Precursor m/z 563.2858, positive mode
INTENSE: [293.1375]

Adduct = [2M+Na]+
Formula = C15H18N4O
Fragments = 293.1375 C15H18N4NaO+
Instrument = Bruker timsTOF Pro 2
Collision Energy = 20/40/60 eV combined
Ccs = 233.9
